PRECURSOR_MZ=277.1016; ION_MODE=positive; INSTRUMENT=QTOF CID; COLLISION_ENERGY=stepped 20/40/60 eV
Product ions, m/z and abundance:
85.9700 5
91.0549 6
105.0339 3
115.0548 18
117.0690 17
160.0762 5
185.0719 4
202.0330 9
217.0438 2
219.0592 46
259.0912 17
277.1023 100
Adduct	[M+H]+
Formula	C14H16N2O2S
Smiles	Cc1c(-c2ccccc2)[nH]c(SCCCO)nc1=O
